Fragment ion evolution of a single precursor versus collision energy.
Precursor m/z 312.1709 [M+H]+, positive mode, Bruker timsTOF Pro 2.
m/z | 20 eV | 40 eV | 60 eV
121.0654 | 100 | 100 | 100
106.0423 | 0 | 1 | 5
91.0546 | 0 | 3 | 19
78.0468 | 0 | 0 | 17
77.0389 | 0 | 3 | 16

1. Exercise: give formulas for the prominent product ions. 121.0654 C8H9O+; 91.0546 C7H7+; 78.0468 C6H6+; 77.0389 C6H5+
2. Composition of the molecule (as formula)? C18H21N3O2
3. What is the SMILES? COc1ccc(Cn2nccc2NC(=O)CC2C=CCC2)cc1
4. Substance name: 2-(cyclopent-2-en-1-yl)-N-{1-[(4-methoxyphenyl)methyl]-1H-pyrazol-5-yl}acetamide
